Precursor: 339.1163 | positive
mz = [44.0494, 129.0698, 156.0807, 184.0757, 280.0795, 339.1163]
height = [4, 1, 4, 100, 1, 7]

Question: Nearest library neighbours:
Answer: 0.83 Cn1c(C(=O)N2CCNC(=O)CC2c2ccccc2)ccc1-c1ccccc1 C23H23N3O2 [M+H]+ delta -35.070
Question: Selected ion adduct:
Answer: [M+H]+
Question: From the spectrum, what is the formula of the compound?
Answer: C19H18N2O2S
Question: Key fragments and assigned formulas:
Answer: 184.0757 C12H10NO+; 156.0807 C11H10N+; 44.0494 C2H6N+
Question: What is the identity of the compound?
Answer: N-METHYL-N-[(2-PHENOXYPYRIDIN-3-YL)METHYL]-2-(THIOPHEN-2-YL)ACETAMIDE
Question: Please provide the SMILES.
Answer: c1ccccc1Oc1ncccc1CN(C)C(=O)Cc1cccs1
Question: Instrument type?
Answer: Orbitrap ID-X
Question: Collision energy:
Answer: NCE 30
